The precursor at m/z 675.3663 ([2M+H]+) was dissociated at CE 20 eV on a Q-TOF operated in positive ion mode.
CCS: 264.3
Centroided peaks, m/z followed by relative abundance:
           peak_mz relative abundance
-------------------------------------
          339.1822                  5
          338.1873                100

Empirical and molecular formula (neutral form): C20H23N3O2. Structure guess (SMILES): Cc1cccc(C(=O)N2CCC(C(=O)Nc3cccnc3)CC2)c1C.
